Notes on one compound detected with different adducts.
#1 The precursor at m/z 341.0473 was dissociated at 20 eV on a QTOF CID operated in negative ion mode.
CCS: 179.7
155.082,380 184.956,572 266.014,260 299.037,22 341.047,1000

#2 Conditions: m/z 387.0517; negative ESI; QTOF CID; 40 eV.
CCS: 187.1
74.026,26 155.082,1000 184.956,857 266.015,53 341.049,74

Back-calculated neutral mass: 342.0546 from 341.0473 as [M-H]-; 342.0535 from 387.0517 as [M+HCOO]-.
Candidate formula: C15H16Cl2N2O3
Key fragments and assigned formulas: from the [M+HCOO]- precursor, 341.049 C15H15Cl2N2O3-, 266.015 C13H10Cl2NO-, 184.956 C8H3Cl2O-, 155.082 C7H11N2O2-
Annotation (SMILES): O=C1COC2CCN(C(=O)Cc3ccc(Cl)c(Cl)c3)CC2N1
